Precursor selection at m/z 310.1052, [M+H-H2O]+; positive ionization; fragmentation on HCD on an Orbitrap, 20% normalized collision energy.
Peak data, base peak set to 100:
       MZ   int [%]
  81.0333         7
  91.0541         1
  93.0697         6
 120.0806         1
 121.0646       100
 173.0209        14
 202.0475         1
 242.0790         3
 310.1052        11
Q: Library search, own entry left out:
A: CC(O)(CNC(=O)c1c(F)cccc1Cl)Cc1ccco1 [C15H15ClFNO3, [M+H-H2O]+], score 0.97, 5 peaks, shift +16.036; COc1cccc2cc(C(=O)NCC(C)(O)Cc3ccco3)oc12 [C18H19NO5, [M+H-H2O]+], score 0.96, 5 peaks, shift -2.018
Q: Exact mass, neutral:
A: 327.1082
Q: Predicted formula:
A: C16H16F3NO3
Q: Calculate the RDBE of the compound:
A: 8
Q: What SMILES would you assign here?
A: CC(O)(CNC(=O)c1ccccc1C(F)(F)F)Cc1ccco1
